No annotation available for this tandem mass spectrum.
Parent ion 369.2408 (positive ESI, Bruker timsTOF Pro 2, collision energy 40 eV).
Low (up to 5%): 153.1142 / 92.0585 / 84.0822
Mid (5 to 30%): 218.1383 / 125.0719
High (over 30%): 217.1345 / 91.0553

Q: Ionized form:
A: [M+H]+
Q: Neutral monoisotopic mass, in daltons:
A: 368.2325
Q: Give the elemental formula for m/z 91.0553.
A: C7H7+
Q: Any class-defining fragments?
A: 91.0553 = benzyl/tropylium, 84.0822 = tetrahydropyridinium (piperidine type)
Q: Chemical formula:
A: C20H28N6O
Q: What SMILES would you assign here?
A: c1cccc(CN2CCC(CNC(=O)N3CCCC(n4cncn4)C3)C2)c1
